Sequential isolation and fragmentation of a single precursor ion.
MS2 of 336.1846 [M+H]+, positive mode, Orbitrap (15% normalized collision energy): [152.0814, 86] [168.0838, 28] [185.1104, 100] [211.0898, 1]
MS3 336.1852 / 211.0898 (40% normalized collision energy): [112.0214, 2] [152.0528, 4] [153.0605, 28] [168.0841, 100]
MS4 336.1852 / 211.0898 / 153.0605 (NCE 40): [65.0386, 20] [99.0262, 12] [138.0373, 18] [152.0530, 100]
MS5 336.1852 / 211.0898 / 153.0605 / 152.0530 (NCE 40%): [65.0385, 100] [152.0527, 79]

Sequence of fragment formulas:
C16H26N5OS+, minus C6H11N3 gives C10H15N2OS+, minus C2H4NO gives C8H11NS+, minus H gives C8H10NS+
formula: C16H25N5OS
smiles: CCc1cc(NC(=O)NC(C)c2nc(C(C)(C)C)cs2)n(C)n1
